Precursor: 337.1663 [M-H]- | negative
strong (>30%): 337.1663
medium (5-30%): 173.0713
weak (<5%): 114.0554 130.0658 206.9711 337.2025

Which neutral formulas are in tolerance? C16H26ClF3N2 (-0.3 ppm), C18H26O6 (+1.9 ppm), C19H22N4O2 (-2.1 ppm), C10H24FN8O2P (-2.4 ppm), C14H25F3N4S (-4.8 ppm); 21 CHNOPSFCl formulas within 5 ppm. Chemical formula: C19H22N4O2. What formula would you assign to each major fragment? 173.0713 C10H9N2O-. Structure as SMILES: Cc1ccc2[nH]c(C(=O)NC3CCCc4c3cnn4CCO)cc2c1. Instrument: Orbitrap ID-X. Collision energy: 20% (normalized).
